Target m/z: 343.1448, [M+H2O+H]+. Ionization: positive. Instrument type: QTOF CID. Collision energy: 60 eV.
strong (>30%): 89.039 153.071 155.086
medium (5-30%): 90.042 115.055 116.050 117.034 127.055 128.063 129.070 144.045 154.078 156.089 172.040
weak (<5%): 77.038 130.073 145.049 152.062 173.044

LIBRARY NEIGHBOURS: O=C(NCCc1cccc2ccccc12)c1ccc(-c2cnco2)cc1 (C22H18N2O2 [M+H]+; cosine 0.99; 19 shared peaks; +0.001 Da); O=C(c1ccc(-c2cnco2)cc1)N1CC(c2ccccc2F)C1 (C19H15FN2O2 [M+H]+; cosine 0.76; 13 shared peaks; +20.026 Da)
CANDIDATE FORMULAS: C19H17FN2O2 (-1.4 ppm), C13H22ClF5O (-3.0 ppm), C7H20F3N6O3P (-5.2 ppm), C13H19F3N2O4 (-8.4 ppm), C15H21N2O4P (+9.5 ppm); 49 CHNOPSFCl formulas within 10 ppm
FORMULA: C19H17FN2O2
FRAGMENTS: 144.045 C9H6NO+; 116.050 C8H6N+; 89.039 C7H5+
DIAGNOSTIC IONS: 77.038 = phenyl
SMILES: O=C(Cc1coc(-c2ccccc2)n1)NCCc1cccc(F)c1
